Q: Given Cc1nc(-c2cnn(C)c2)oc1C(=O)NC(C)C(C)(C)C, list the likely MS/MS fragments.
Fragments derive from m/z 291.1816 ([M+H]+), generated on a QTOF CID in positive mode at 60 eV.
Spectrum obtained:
207.0880 : 5% = C9H11N4O2+ | 164.0827 : 24% = C8H10N3O+ | 149.0591 : 8% | 136.0878 : 5% = C7H10N3+ | 134.0723 : 23% = C7H8N3+ | 123.0560 : 31% = C6H7N2O+
122.0481 : 7% = C6H6N2O+ | 120.0562 : 10% = C6H6N3+ | 119.0609 : 5% | 109.0768 : 6% = C6H9N2+ | 109.0415 : 65% = C5H5N2O+ | 108.0572 : 100%
107.0609 : 7% = C6H7N2+ | 95.0611 : 26% | 93.0458 : 8% | 81.0450 : 5% = C4H5N2+
